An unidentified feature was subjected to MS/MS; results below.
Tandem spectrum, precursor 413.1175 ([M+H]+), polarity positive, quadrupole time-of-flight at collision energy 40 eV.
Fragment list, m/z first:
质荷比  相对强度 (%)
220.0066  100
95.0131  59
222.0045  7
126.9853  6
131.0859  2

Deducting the [M+H]+ adduct from the precursor gives 413.1175 - 1.0073 = 412.1102 Da.
237 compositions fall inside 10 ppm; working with C21H20N2O5S (+2.3 ppm; RDBE 13).
Fragment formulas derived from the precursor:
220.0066 C10H6NO3S+, loss of C11H15NO2
95.0131 C5H3O2+, loss of C16H18N2O3S
Substructure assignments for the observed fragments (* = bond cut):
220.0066 *C(=O)c1ccc(NC(=O)c2ccco2)s1
95.0131 *C(=O)c1ccco1
Structure: Cc1ccc(CC(CNC(=O)c2ccc(NC(=O)c3ccco3)s2)C(=O)O)cc1 (C21H20N2O5S).
